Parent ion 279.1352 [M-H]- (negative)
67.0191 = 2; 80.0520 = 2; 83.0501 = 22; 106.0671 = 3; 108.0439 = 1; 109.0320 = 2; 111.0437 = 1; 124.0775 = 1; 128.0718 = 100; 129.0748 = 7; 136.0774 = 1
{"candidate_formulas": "C14H20N2O4 (+0.6 ppm), C12H25O5P (-5.3 ppm), C12H19F3N2O2 (+9.3 ppm); 18 CHNOPSFCl formulas within 10 ppm", "formula": "C14H20N2O4", "precursor_ion": "C14H19N2O4-", "fragments": "128.0718 C6H10NO2-, 106.0671 C7H8N-, 83.0501 C5H7O-", "rdbe": "6", "name": "2-cyclopropyl-2-[2-(3,5-dimethyl-1,2-oxazol-4-yl)propanamido]propanoic acid", "smiles": "C(C)(C(=O)NC(C)(C(=O)O)C1CC1)c1c(C)noc1C", "instrument": "Bruker timsTOF Pro 2", "collision_energy": "40 eV", "ccs": "167.2"}
